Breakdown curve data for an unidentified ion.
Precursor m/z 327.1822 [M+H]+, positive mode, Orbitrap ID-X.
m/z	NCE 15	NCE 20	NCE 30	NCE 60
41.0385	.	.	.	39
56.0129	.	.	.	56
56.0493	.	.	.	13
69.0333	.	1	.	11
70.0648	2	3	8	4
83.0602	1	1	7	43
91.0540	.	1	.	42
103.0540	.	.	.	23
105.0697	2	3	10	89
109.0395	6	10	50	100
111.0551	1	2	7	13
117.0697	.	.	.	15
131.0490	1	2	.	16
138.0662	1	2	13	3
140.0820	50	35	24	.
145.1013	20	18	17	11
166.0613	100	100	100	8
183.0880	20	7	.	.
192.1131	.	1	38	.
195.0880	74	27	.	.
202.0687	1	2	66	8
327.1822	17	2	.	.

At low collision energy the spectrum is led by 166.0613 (C7H8N3O2+); at high energy, 109.0395 (C5H5N2O+) takes over.
Give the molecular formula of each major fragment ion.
195.0880 C8H11N4O2+, 183.0880 C7H11N4O2+, 166.0613 C7H8N3O2+, 145.1013 C11H13+, 140.0820 C6H10N3O+, 138.0662 C6H8N3O+, 131.0490 C9H7O+, 117.0697 C9H9+
Determine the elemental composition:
C18H22N4O2
Candidate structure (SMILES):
CC1(C)CN(C(=O)NCc2nc(C3CC3)no2)C1c1ccccc1
Molecule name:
N-[(3-cyclopropyl-1,2,4-oxadiazol-5-yl)methyl]-3,3-dimethyl-2-phenylazetidine-1-carboxamide
